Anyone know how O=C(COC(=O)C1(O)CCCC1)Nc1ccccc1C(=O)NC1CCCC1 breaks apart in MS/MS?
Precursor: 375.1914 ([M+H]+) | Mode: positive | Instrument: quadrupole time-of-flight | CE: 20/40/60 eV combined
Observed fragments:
67.0545 11 C5H7+
69.0700 2 C5H9+
77.0385 4 C6H5+
85.0649 18 C5H9O+
86.0965 48 C5H12N+
92.0497 3 C6H6N+
95.0496 21 C6H7O+
120.0451 16 C7H6NO+
130.0294 2 C8H4NO+
132.0450 44 C8H6NO+
148.0398 35 C8H6NO2+
178.0505 100 C9H8NO3+
245.1278 3 C14H17N2O2+
263.1392 6 C14H19N2O3+
272.0921 10 C15H14NO4+
290.1027 56 C15H16NO5+
